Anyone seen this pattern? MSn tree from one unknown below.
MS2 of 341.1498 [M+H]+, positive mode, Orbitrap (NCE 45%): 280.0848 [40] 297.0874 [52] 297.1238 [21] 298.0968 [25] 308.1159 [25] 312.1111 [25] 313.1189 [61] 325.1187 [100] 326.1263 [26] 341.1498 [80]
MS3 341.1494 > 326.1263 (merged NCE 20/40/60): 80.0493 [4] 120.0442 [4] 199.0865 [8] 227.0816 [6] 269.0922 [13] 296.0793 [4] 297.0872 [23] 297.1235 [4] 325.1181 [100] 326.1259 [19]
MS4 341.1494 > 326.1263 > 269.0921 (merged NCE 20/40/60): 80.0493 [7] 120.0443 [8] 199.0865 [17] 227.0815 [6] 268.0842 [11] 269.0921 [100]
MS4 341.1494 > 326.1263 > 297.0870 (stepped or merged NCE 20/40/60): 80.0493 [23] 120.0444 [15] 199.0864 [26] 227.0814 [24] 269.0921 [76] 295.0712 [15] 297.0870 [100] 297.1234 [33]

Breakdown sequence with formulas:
C19H21N2O4+ -(CH3)-> C18H18N2O4+ -(C3H5O)-> C15H13N2O3+
C19H21N2O4+ -(CH3)-> C18H18N2O4+ -(C2H5)-> C16H13N2O4+
- what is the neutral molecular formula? C19H20N2O4
- Structure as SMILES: CCOc1ccc(-c2[nH]ncc2-c2ccc(OC)c(OC)c2)c(O)c1
